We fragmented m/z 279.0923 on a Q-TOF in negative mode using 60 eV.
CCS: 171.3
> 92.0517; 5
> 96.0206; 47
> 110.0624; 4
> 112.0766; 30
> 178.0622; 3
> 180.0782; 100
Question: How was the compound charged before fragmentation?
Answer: [M-H]-
Question: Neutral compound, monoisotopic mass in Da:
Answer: 280.0994
Question: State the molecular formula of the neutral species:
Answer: C12H16N4O2S
Question: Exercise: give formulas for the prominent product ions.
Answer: 112.0766 C6H10NO-; 110.0624 C6H8NO-; 92.0517 C6H6N-
Question: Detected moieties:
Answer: alcohol; urea; piperidine; pyrrolidine
Question: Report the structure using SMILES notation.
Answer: N(C(=O)N1CC2CC(O)C1C2)c1nnc(C2CC2)s1
